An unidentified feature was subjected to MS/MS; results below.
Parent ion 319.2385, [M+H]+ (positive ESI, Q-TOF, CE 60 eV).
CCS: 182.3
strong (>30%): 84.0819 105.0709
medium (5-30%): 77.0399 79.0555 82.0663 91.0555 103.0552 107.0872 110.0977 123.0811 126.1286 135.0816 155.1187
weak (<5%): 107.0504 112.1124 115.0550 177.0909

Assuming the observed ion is [M+H]+, M is 319.2385 - 1.0073 = 318.2312 Da.
Mass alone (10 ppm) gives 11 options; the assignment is C19H30N2O2, error +1.6 ppm, RDBE 6.
Explaining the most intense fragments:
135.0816 C9H11O+, loss of C10H20N2O
126.1286 C8H16N+, loss of C11H15NO2
107.0872 C8H11+, loss of C11H20N2O2
105.0709 C8H9+, loss of C11H22N2O2
103.0552 C8H7+, loss of C11H24N2O2
91.0555 C7H7+, loss of C12H24N2O2
84.0819 C5H10N+, loss of C14H21NO2; tetrahydropyridinium (piperidine type)
79.0555 C6H7+, loss of C13H24N2O2
77.0399 C6H5+, loss of C13H26N2O2; phenyl
Substructure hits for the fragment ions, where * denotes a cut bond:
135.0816 *COc1ccc(C)c(C)c1
126.1286 *C1CCN(C(C)C)CC1
107.0872 *c1ccc(C)c(C)c1
105.0709 *c1ccc(C)c(C)c1
Hit: 3-(3,4-dimethylphenoxy)-N-[1-(propan-2-yl)piperidin-4-yl]propanamide, C19H30N2O2, Cc1ccc(OCCC(=O)NC2CCN(C(C)C)CC2)cc1C
